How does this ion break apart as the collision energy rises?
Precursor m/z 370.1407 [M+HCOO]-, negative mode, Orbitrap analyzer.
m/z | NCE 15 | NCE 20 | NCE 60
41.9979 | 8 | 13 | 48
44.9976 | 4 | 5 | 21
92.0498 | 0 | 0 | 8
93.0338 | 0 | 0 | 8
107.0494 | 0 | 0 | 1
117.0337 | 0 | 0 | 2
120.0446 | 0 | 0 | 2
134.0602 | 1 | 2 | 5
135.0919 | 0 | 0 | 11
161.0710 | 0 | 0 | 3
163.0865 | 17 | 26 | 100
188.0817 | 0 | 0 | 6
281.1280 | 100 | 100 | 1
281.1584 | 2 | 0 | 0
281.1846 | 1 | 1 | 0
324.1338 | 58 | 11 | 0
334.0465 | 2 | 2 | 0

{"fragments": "324.1338 C18H18N3O3-, 163.0865 C9H11N2O-, 135.0919 C8H11N2-, 41.9979 CNO-", "formula": "C18H19N3O3", "smiles": "CN(C)C(=O)c1cccc(NC(=O)NC2COc3ccccc32)c1"}
